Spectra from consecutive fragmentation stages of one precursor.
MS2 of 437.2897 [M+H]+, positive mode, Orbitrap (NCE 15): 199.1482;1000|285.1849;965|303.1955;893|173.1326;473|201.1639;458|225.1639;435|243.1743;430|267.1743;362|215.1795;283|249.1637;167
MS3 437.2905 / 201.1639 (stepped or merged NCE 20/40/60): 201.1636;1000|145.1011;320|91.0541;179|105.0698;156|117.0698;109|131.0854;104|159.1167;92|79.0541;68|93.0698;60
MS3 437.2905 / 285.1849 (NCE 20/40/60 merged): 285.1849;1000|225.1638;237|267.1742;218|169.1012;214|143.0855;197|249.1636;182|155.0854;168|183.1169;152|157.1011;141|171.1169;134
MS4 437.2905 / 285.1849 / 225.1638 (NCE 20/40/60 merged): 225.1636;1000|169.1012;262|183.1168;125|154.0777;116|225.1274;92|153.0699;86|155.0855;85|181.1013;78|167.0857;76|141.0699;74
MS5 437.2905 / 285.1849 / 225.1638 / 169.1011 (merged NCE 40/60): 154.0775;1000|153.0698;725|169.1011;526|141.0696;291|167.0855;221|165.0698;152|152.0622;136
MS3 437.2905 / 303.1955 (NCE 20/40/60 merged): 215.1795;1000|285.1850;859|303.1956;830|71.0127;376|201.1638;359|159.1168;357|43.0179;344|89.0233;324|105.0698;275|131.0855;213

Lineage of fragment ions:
C25H41O6+, minus C10H20O6 gives C15H21+
C25H41O6+, minus C6H16O4 gives C19H25O2+, minus C2H4O2 gives C17H21+, minus C4H8 gives C13H13+
C25H41O6+, minus C6H14O3 gives C19H27O3+
Best-fit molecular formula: C25H40O6
Compound: Simvastatin acid
Annotated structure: CCC(C)(C)C(=O)OC1CC(C)C=C2C=CC(C)C(CCC(O)CC(O)CC(=O)O)C21
